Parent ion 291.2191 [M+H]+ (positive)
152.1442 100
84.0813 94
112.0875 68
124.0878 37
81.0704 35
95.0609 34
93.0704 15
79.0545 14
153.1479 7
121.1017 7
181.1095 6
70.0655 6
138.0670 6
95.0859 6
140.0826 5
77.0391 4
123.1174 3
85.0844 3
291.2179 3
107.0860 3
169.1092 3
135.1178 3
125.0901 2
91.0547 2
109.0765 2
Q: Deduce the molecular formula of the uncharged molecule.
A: C16H26N4O
Q: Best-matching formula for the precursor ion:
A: C16H27N4O+
Q: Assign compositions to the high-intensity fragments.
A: 152.1442 C10H18N+; 124.0878 C6H10N3+; 112.0875 C5H10N3+; 84.0813 C5H10N+; 81.0704 C6H9+
Q: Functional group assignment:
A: amide, tertiary amine, pyrrolidine, pyrazole
Q: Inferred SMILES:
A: Cc1n[nH]c(C)c1NC(=O)CN1CCCC1C1CCCC1
Q: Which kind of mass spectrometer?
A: Bruker timsTOF Pro 2
Q: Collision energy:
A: 40 eV
Q: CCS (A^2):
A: 173.3
